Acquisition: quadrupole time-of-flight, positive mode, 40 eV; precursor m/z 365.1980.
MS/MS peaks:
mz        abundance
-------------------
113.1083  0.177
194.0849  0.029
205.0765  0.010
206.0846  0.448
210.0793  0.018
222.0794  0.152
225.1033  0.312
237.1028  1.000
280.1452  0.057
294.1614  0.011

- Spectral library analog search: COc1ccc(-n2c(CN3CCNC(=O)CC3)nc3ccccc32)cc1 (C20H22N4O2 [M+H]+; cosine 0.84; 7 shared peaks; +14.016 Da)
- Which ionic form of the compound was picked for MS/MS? [M+H]+
- Molecular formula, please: C21H24N4O2
- Which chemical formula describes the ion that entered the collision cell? C21H25N4O2+
- Output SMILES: O=C1NCCCN(Cc2nc3ccccc3n2-c2ccc(OC)cc2)C1C
- Name: 4-{[1-(4-methoxyphenyl)-1H-1,3-benzodiazol-2-yl]methyl}-3-methyl-1,4-diazepan-2-one
